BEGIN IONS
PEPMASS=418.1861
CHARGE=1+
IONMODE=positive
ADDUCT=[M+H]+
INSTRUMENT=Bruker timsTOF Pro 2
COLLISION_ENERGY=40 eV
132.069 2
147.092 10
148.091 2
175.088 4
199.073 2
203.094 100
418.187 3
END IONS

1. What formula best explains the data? C21H22F3N5O
2. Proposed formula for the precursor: C21H23F3N5O+
3. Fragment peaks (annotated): 203.094 C10H11N4O+
4. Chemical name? 1',3',5'-trimethyl-N-[(1r,3r)-3-[4-(trifluoromethyl)phenyl]cyclobutyl]-1H,1'H-[3,4'-bipyrazole]-5-carboxamide
5. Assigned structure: Cc1nn(C)c(C)c1-c1cc(C(=O)NC2CC(c3ccc(C(F)(F)F)cc3)C2)[nH]n1
